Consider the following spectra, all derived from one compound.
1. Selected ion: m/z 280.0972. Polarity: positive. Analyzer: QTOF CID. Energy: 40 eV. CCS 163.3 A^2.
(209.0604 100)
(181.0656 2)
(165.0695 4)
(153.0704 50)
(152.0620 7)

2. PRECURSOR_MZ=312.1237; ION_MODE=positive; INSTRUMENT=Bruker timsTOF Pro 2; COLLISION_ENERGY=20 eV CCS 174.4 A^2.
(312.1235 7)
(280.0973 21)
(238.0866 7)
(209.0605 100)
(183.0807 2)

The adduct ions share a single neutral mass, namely 311.1161 from 280.0972 as [M+H-CH3OH]+, 311.1164 from 312.1237 as [M+H]+.
Give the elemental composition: C18H17NO4
Base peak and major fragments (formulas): from the [M+H-CH3OH]+ precursor, 209.0604 C14H9O2+, 165.0695 C13H9+, 153.0704 C12H9+, 152.0620 C12H8+
Give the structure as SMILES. COC(=O)CCNC(=O)c1oc2c(ccc3ccccc32)c1C
Compound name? methyl 3-({3-methylnaphtho[1,2-b]furan-2-yl}formamido)propanoate
